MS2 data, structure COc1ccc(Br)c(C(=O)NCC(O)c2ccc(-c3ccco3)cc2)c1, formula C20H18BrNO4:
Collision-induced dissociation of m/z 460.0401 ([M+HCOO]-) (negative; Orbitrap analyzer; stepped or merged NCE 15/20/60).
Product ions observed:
78.9180[100] = Br-|414.0323[99] = C20H17BrNO4-
44.9976[73]|228.0648[34] = C13H10NO3-
41.9979[19] = CNO-|200.0700[6] = C12H10NO2-
143.0490[5] = C10H7O-|187.0385[3]
46.0051[3]|269.9747[2]
